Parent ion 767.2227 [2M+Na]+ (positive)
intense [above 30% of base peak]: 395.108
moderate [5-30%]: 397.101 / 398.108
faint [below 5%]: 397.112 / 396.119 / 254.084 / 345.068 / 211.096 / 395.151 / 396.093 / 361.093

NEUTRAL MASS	372.1177
FORMULA	C16H24N2O4S2
PRECURSOR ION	C32H48N4NaO8S4+
SMILES	c1cc(C(=O)NCC(C)(C)N2CCS(=O)CC2)ccc1S(C)(=O)=O
INSTRUMENT	Bruker timsTOF Pro 2
COLLISION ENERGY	60 eV
